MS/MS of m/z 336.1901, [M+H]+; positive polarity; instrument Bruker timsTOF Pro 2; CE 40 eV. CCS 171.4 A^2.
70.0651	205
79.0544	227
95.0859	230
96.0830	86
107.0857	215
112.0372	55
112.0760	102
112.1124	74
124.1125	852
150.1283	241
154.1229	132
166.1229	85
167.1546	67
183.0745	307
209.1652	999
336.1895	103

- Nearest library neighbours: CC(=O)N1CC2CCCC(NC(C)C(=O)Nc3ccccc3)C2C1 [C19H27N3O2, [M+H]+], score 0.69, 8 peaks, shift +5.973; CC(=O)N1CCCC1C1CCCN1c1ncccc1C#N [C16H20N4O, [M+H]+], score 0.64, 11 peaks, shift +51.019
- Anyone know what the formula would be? C15H24F3N3O2
- Which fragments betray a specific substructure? 70.0651 = pyrrolinium (proline/pyrrolidine immonium)
- Proposed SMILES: N1(C(C)=O)CCCC1C1CCCN1C(C)C(=O)NCC(F)(F)F
